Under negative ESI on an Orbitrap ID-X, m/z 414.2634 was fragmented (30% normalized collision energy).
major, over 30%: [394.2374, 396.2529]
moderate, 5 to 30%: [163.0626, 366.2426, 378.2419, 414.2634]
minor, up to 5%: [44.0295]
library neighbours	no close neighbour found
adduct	[M-H]-
formula	C25H37NO4
fragments	396.2529 C25H34NO3-, 378.2419 C25H32NO2-, 366.2426 C24H32NO2-, 163.0626 C9H9NO2-
smiles	OCc1cc(C(O)CNCCCCCCOCCCCc2ccccc2)ccc1O
name	salmeterol
